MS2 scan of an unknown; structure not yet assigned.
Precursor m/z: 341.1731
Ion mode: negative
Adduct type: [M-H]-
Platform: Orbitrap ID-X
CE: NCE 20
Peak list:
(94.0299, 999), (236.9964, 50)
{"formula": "C17H22N6O2", "smiles": "Cc1nc2n(n1)CC(NC(=O)N1CCC(Oc3ccncc3)C1)CC2"}
